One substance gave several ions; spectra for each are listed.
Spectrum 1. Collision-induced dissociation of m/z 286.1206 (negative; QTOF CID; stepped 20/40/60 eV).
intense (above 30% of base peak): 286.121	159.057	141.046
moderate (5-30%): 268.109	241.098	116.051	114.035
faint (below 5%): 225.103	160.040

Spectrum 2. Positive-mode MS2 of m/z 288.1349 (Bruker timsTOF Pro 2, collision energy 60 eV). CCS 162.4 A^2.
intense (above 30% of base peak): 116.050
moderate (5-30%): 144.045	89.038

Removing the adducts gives 287.1279 from 286.1206 as [M-H]-, 287.1276 from 288.1349 as [M+H]+.
Elemental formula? C15H17N3O3. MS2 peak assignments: from the [M+H]+ precursor, 144.045 C9H6NO+, 116.050 C8H6N+. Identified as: 4-hydroxy-1-(1H-indole-7-carbonyl)piperidine-4-carboxamide. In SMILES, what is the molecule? NC(=O)C1(O)CCN(C(=O)c2cccc3cc[nH]c23)CC1.
